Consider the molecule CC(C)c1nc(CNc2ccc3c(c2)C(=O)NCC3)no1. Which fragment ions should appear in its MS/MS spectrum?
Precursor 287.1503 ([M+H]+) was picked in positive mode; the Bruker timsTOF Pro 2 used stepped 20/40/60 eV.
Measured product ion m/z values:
- intermediate [5 to 30%]: 104.056,117.058,118.065,130.066,132.080,146.061,217.109
- dominant [over 30%]: 175.087
